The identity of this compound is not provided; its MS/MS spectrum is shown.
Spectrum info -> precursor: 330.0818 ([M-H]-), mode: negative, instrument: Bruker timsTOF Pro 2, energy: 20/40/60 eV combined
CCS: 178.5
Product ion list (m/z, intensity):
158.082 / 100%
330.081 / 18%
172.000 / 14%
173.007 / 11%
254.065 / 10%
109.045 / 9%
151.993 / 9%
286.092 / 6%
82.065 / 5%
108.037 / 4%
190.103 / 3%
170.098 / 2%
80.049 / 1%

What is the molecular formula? C14H18FNO5S
Write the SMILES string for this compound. COCC1(C(=O)O)CCCN1S(=O)(=O)Cc1ccccc1F
